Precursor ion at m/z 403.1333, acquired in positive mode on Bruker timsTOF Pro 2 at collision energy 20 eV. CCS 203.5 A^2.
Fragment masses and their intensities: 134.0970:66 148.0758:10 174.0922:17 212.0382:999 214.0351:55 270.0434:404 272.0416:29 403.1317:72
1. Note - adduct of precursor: [M+H]+
2. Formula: C20H22N2O5S
3. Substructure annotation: ester; amide; sulfonamide; benzene ring
4. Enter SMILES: CCNS(=O)(=O)c1ccc(C(=O)OCC(=O)N2CCCc3ccccc32)cc1
